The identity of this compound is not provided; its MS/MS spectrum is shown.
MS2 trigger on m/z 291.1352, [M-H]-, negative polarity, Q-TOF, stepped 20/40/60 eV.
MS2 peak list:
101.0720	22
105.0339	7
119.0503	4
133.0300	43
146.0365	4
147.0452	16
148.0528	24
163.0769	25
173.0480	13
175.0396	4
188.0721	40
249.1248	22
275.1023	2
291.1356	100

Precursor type [M-H]-; M(neutral) = 291.1352 + 1.0073 = 292.1425 Da.
Mass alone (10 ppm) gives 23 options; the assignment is C15H20N2O4, error +0.6 ppm, RDBE 7.
Working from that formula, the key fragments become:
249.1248 C13H17N2O3-, loss of ketene (C2H2O)
188.0721 C11H10NO2-, loss of C4H9NO2
173.0480 C10H7NO2-, loss of C5H12NO2
163.0769 C10H11O2-, loss of C5H8N2O2
148.0528 C9H8O2-, loss of C6H11N2O2
147.0452 C9H7O2-, loss of C6H12N2O2
133.0300 C8H5O2-, loss of C7H14N2O2
105.0339 C7H5O-, loss of C8H14N2O3
101.0720 C4H9N2O-, loss of C11H10O3
Fragment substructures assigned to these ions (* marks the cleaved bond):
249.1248 *NCCNC(=O)C1COc2cc(OC)ccc2C1
188.0721 *CNC(=O)C1COc2cc(*)ccc2C1
173.0480 *NC(=O)C1COc2cc(*)ccc2C1
163.0769 *C1COc2cc(OC)ccc2C1
Note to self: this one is COc1ccc2c(c1)OCC(C(=O)NCCNC(C)=O)C2, C15H20N2O4.
